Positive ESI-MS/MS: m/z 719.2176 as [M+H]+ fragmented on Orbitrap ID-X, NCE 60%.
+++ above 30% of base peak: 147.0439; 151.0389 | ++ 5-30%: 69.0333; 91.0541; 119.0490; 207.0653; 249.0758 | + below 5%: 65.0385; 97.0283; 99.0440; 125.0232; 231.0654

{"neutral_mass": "718.2109", "precursor_ion": "C34H39O17+", "fragments": "249.0758 C13H13O5+, 151.0389 C8H7O3+, 147.0439 C9H7O2+, 119.0490 C8H7O+, 91.0541 C7H7+", "formula": "C34H38O17", "class": "Organooxygen compounds", "smiles": "COc1cc(-c2c(C)cc(OC3OC(CO)C(O)C(O)C3O)cc2OC2OC(CO)C(O)C(O)C2OC(=O)C=Cc2ccc(O)cc2)oc(=O)c1", "name": "Aloenin B", "main_genus": "Aloe"}
